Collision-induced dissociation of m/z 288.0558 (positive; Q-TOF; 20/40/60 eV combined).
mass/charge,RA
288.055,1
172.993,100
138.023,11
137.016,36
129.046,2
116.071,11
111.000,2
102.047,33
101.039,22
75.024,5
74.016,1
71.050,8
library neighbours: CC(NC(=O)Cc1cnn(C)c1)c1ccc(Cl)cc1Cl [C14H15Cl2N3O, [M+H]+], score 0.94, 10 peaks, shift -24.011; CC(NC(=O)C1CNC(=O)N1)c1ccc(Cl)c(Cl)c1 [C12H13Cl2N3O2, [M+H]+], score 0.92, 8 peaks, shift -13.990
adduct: [M+H]+
formula: C13H15Cl2NO2
precursor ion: C13H16Cl2NO2+
rdbe: 6
smiles: CC(NC(=O)C1CCCO1)c1ccc(Cl)c(Cl)c1
